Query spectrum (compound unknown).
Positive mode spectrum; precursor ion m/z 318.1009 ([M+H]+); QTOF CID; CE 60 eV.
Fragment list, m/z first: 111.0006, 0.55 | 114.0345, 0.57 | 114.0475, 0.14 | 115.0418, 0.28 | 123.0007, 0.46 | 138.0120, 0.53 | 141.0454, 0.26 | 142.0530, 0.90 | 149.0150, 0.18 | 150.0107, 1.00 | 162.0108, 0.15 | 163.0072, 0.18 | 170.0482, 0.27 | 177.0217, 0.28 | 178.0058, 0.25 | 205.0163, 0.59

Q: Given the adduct [M+H]+, what is the neutral mass? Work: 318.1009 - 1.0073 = 317.0936 Da.
Mass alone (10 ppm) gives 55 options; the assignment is C16H16ClN3O2, error +1.6 ppm, RDBE 10.
Here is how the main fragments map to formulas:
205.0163 C10H6ClN2O+, loss of C6H11NO
177.0217 C9H6ClN2+, loss of C7H11NO2
162.0108 C9H5ClN+, loss of C7H12N2O2
142.0530 C9H6N2+, loss of C7H11ClNO2
141.0454 C9H5N2+, loss of C7H12ClNO2
111.0006 C6H4Cl+, loss of C10H13N3O2
In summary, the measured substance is n1cc(C(=O)N2CC3CC3(CO)C2)cn1-c1ccccc1Cl, of composition C16H16ClN3O2.
